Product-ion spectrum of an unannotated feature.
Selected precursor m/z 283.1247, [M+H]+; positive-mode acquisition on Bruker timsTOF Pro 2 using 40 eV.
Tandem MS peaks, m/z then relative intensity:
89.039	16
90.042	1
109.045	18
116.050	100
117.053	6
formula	C17H15FN2O
smiles	CN(Cc1cccc(C#N)c1)C(=O)Cc1ccccc1F
